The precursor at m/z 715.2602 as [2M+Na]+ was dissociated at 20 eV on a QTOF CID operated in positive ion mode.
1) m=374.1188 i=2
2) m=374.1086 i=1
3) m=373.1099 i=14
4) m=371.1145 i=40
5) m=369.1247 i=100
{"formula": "C18H22N2O3S"}
